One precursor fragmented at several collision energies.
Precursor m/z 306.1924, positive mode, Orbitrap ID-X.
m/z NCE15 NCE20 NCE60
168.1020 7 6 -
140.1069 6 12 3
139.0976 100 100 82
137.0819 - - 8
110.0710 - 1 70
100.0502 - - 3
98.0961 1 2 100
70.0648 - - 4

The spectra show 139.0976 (C6H11N4+) as the strongest signal at low energy, with 98.0961 (C6H12N+) taking its place at high energy.
1. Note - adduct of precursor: [M+H]+
2. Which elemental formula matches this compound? C15H23N5O2
3. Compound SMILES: CC(=O)NC1(C(=O)N2CCC(c3ncn[nH]3)C2)CCCCC1
